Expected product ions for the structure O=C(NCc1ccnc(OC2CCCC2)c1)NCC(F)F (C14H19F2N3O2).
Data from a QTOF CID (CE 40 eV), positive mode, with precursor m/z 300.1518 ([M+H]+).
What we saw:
80.0505:185 82.0477:27[C2H6F2N+] 108.0450:223 123.0560:68 125.0716:155 133.0404:120 151.0510:999[C7H7N2O2+] 232.0901:98[C9H12F2N3O2+]
